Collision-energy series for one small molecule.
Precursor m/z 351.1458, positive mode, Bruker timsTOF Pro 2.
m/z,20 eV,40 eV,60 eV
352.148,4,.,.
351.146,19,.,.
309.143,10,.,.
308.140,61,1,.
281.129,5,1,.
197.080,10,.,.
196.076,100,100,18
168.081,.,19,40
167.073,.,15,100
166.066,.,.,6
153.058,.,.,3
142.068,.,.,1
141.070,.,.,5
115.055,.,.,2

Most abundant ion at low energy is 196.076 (C13H10NO+); at high energy it is 167.073 (C12H9N+).
Adduct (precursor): [M+H]+
Annotated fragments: 196.076 C13H10NO+; 168.081 C12H10N+; 167.073 C12H9N+
Which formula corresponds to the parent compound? C19H18N4O3
Predicted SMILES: Cc1c(C(=O)N2CCOC(c3ncon3)C2)cccc1-c1ccccn1
